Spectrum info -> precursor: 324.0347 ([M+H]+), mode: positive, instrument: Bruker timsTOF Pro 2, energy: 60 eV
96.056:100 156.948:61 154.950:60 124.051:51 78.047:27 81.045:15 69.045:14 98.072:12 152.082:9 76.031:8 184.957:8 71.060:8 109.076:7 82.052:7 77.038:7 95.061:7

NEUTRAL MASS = 323.0269
FORMULA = C13H14BrN3O2
FRAGMENTS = 154.950 C6H4Br+; 124.051 C5H6N3O+; 96.056 C4H6N3+
SMILES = Cn1cc(NC(=O)CCOc2ccc(Br)cc2)cn1
NAME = 3-(4-bromophenoxy)-N-(1-methyl-1H-pyrazol-4-yl)propanamide
